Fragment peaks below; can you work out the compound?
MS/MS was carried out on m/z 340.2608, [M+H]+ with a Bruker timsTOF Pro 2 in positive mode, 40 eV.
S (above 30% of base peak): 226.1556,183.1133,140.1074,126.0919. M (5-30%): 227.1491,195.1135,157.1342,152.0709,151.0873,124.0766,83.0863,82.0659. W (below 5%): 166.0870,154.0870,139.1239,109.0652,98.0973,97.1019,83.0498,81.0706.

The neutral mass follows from [M+H]+ as 340.2608 - 1.0073 = 339.2535 Da.
Formula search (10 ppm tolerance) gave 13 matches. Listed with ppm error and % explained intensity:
C11H33N9OS +1.9 ppm, 50%
C18H33N3O3 +3.9 ppm, 97%
C13H34ClN7O +6.4 ppm, 40%
C23H33NO -7.9 ppm, 52%
m/z 183.1133 fits C9H15N2O2+ from C18H33N3O3 but has no sub-formula in C23H33NO.
Formula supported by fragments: C18H33N3O3, +3.9 ppm, RDBE 4.
Peak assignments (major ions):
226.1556 C11H20N3O2+, loss of C7H14O
183.1133 C9H15N2O2+, loss of C9H19NO
152.0709 C8H10NO2+, loss of C10H24N2O
140.1074 C8H14NO+, loss of C10H20N2O2
126.0919 C7H12NO+, loss of C11H22N2O2
83.0863 C6H11+, loss of C12H23N3O3
82.0659 C5H8N+, loss of C13H26N2O3
Possible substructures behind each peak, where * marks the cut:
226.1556 *CCNC(=O)N1CCC(CC(=O)NC)CC1
183.1133 *C(=O)N1CCC(CC(=O)NC)CC1
152.0709 *C(=O)CC1CCN(C(*)=O)CC1
82.0659 *C1CCN(*)CC1
Pretty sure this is CNC(=O)CC1CCN(C(=O)NCCOC2CCCCC2C)CC1 - formula checks out as C18H33N3O3.
